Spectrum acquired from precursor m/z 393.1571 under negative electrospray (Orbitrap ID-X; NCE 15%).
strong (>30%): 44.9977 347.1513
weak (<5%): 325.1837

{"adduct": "[M+HCOO]-", "formula": "C20H20N4O2", "smiles": "O=C(NC1CC(Cn2cccn2)C1)c1ccc(Oc2cccnc2)cc1"}
